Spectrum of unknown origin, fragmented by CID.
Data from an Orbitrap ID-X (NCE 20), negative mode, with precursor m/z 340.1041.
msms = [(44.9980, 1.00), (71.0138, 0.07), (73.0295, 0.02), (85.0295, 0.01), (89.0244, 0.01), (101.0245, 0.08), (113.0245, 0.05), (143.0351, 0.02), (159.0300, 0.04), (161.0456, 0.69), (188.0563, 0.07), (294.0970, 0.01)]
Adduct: [M+HCOO]-
Formula: C14H17NO6
Np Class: Amino acids and Peptides > Amino acid glycosides > Cyanogenic glycosides
Smiles: N#CC(OC1OC(CO)C(O)C(O)C1O)c1ccccc1
Name: Prulaurasin
Reported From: Passiflora edulis, Sambucus nigra, among others
